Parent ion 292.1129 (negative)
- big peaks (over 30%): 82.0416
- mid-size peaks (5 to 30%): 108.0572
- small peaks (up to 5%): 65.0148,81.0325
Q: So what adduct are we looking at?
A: [M-H]-
Q: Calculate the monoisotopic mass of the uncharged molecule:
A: 293.1198
Q: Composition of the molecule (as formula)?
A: C14H19N3O2S
Q: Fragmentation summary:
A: 108.0572 C5H6N3-; 82.0416 C3H4N3-; 65.0148 C3HN2-
Q: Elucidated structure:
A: CC(C)n1nccc1NS(=O)(=O)CCc1ccccc1
Q: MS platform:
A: Bruker timsTOF Pro 2
Q: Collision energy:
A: 60 eV
Q: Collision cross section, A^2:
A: 171.5
